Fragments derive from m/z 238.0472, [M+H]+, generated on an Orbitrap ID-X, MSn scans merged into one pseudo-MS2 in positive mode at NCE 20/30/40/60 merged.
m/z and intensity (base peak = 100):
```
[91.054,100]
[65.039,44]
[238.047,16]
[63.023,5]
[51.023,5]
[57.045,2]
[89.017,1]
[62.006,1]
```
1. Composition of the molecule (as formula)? C10H11N3S2
2. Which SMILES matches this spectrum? CNc1nnc(SCc2ccccc2)s1
